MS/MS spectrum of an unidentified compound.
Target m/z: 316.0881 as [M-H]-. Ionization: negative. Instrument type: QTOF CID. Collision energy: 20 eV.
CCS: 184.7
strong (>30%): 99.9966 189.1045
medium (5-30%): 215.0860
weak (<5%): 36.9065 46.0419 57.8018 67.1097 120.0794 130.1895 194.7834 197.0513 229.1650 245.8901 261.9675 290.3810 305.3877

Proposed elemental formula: C14H15N5O2S. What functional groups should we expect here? alcohol; urea; benzene ring; indole. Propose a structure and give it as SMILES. c1ccc2c(CC(CO)NC(=O)Nc3nncs3)c[nH]c2c1.
